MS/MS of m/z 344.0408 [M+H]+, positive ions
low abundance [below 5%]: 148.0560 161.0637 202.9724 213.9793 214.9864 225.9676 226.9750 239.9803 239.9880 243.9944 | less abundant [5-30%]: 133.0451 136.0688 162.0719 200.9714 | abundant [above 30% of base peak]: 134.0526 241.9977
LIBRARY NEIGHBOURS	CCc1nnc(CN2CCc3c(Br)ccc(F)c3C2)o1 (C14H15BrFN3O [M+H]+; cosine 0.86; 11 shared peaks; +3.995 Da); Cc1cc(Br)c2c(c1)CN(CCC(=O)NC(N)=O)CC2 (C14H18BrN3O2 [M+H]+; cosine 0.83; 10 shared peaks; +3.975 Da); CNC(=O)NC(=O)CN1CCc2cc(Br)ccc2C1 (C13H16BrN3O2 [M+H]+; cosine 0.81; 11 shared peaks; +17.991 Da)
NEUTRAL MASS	343.0332
FORMULA	C13H15BrFN3O2
PRECURSOR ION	C13H16BrFN3O2+
SMILES	NC(=O)NC(=O)CCN1CCc2c(Br)ccc(F)c2C1
INSTRUMENT	Bruker timsTOF Pro 2
COLLISION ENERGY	60 eV
CCS	169.4
